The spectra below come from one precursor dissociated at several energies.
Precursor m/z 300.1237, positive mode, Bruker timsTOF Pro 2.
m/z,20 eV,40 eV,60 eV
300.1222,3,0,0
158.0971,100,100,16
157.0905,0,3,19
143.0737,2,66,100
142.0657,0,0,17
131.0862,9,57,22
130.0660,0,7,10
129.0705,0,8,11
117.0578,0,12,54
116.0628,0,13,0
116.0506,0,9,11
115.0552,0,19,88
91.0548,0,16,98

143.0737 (C10H9N+) becomes the base peak at high energy, while 158.0971 (C11H12N+) holds that role at low energy.
{"adduct": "[M+H]+", "fragments": "158.0971 C11H12N+, 157.0905 C11H11N+, 143.0737 C10H9N+, 142.0657 C10H8N+, 131.0862 C10H11+, 129.0705 C10H9+, 116.0628 C9H8+, 115.0552 C9H7+", "formula": "C17H17NO4", "smiles": "CC(C)(C#N)c1ccccc1COc1coc(CO)cc1=O"}
